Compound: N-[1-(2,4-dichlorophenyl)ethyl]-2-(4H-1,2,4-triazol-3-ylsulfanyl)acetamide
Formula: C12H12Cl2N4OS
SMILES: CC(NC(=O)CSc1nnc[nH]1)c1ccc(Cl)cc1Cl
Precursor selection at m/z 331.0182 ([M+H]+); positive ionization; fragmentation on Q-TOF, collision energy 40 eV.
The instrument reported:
172.993(100) C8H7Cl2+
142.008(16) C4H4N3OS+
137.016(60) C8H6Cl+
114.013(39) C3H4N3S+
102.047(17) C8H6+
101.039(8) C8H5+
